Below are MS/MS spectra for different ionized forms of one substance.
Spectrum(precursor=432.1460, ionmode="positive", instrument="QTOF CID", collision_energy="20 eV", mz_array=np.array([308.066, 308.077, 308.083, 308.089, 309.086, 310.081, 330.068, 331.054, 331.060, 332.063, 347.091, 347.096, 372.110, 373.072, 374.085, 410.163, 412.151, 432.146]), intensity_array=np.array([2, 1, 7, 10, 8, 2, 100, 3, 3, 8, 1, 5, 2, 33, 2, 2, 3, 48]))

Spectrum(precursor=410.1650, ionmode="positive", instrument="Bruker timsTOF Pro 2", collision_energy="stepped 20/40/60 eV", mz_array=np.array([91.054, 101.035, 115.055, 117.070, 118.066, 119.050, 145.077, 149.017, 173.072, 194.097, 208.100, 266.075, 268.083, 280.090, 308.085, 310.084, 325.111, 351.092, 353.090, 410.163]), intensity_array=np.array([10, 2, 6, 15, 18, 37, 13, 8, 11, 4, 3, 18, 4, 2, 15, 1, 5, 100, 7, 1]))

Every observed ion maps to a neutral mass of 409.1568 from 432.1460 as [M+Na]+; 409.1577 from 410.1650 as [M+H]+.
Q: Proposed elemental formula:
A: C21H23N5O2S
Q: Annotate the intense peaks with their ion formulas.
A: from the [M+Na]+ precursor, 373.072 C18H14N4NaO2S+, 332.063 C17H10N5OS+, 330.068 C17H13N3NaOS+
Q: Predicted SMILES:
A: c1ccccc1-n1c(SCC(=O)NC(=O)NC(C)C)nnc1-c1cccc(C)c1
